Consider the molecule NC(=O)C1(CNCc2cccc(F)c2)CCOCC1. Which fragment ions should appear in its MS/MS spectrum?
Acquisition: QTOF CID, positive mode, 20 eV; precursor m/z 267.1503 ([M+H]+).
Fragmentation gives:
(109.046 23) = C7H6F+
(130.087 3) = C6H12NO2+
(138.072 100) = C8H9FN+
(250.125 23) = C14H17FNO2+
(267.151 32) = C14H20FN2O2+
CCS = 161.3
